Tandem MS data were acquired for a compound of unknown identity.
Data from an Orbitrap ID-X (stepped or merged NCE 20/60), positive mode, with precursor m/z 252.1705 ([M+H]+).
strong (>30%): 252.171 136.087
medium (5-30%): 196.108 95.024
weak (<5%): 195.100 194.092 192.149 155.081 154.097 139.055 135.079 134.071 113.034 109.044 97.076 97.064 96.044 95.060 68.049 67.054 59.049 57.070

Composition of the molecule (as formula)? C13H21N3O2. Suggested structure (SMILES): COC(=O)C1CCn2c(nnc2CC(C)(C)C)C1.
